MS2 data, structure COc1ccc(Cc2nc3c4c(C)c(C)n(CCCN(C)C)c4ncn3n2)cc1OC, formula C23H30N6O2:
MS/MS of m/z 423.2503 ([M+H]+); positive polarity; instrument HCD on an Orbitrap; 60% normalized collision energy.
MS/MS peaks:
58.065 | 6 "C3H8N+"; 86.096 | 6 "C5H12N+"; 107.049 | 5 "C7H7O+"; 108.057 | 3 "C7H8O+"; 136.052 | 3 "C8H8O2+"; 151.075 | 100 "C9H11O2+"; 228.125 | 17 "C12H14N5+"; 242.140 | 2 "C13H16N5+"; 362.161 | 6 "C20H20N5O2+"
